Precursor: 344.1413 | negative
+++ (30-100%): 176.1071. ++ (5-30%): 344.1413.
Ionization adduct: [M-H]-. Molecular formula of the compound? C20H24ClNO2. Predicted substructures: amide, alcohol, benzene ring, aryl chloride. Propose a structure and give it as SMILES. CC(C)(C)c1ccc(C(=O)NCCC(O)c2cccc(Cl)c2)cc1. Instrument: Orbitrap ID-X. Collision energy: 30% (normalized).
